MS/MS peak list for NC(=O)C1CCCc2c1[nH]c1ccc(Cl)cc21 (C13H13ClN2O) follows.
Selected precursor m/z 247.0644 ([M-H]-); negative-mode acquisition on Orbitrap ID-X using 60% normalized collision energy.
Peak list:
41.998	999
176.027	154
204.058	57
